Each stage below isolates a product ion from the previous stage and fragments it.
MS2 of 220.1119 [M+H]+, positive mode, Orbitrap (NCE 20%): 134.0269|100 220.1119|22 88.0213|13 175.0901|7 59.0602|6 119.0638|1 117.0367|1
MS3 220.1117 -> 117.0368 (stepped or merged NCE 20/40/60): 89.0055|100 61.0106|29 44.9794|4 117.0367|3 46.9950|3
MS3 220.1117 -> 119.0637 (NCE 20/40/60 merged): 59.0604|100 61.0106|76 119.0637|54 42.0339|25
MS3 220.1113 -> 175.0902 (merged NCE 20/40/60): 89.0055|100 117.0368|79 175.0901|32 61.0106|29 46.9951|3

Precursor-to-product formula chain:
C8H18N3O2S+ -(C3H9N3O)-> C5H9OS+
C8H18N3O2S+ -(C4H7NO2)-> C4H11N2S+
C8H18N3O2S+ -(CH3NO)-> C7H15N2OS+
Question: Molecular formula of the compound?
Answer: C8H17N3O2S
Question: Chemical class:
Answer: Carboxylic acids and derivatives
Question: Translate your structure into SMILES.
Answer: CC(N)=NCCSCCC(N)C(=O)O
